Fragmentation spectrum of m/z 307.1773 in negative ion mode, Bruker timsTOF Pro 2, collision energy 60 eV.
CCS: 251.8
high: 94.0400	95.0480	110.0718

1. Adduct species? [M+HCOO]-
2. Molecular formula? C14H22N4O
3. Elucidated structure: CC(C)c1nncn1CCNC(=O)C1CC1C1CC1
